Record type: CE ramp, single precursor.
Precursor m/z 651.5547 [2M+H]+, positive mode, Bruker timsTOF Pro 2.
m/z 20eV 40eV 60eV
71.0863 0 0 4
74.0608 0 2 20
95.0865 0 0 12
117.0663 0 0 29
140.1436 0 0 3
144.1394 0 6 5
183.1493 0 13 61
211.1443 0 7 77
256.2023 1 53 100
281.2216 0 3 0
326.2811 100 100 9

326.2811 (C18H36N3O2+) rules the low-energy spectrum, and 256.2023 (C13H26N3O2+) rules the high-energy one.
Molecular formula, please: C18H35N3O2. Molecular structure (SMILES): CCC(C)(C)OC1CN(C(=O)NC2CCC(CN(C)C)CC2)C1. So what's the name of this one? N-{4-[(dimethylamino)methyl]cyclohexyl}-3-[(2-methylbutan-2-yl)oxy]azetidine-1-carboxamide.
